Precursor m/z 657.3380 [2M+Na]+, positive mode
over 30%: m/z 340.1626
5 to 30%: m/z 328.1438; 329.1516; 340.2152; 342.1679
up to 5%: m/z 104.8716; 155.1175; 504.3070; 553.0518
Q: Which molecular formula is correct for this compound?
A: C17H23N3O3
Q: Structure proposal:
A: CCOc1ccccc1CNC(=O)NCc1cc(C(C)C)no1
Q: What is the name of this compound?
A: 1-[(2-ethoxyphenyl)methyl]-3-{[3-(propan-2-yl)-1,2-oxazol-5-yl]methyl}urea
Q: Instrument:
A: Bruker timsTOF Pro 2
Q: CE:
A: 20 eV
Q: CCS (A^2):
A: 274.1
